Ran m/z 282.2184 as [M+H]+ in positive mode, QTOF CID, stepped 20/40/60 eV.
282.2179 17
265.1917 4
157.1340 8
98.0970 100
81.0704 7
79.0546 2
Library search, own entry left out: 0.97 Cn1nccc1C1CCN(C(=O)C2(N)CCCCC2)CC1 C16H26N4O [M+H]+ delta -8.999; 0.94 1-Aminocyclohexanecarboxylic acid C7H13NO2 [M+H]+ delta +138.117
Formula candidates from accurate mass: C8H27N9S (+0.4 ppm), C12H28FN3O3 (-1.2 ppm), C15H27N3O2 (+2.8 ppm), C10H28ClN7 (+5.9 ppm), C8H24FN9O (+8.3 ppm)
Which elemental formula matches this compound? C15H27N3O2
Propose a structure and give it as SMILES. C1CCN(C(=O)CC)CCN1C(=O)C1(N)CCCCC1
